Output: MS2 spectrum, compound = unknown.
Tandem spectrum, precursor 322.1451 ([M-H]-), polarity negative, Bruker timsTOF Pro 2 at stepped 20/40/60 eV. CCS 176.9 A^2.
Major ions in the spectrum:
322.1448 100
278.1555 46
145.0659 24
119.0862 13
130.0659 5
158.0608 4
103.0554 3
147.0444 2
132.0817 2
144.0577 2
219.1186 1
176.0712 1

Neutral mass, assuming [M-H]-: 322.1451 + 1.0073 = 323.1524 Da.
Accurate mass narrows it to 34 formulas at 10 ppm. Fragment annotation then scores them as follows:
C20H21NO3 +0.7 ppm, 100%
C17H22FNO4 -2.8 ppm, 100%
C14H22N5O2P +3.9 ppm, 100%
Equal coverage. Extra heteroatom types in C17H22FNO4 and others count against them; C20H21NO3 stands (+0.7 ppm, RDBE 11).
Product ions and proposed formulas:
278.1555 C19H20NO-, loss of carbon dioxide (CO2)
158.0608 C10H8NO-, loss of C10H12O2
145.0659 C10H9O-, loss of C10H11NO2
130.0659 C9H8N-, loss of C11H12O3
119.0862 C9H11-, loss of C11H9NO3
ID: Cc1ccc(CC(=O)N2CCc3cccc(C(=O)O)c3C2)cc1C  FORMULA: C20H21NO3
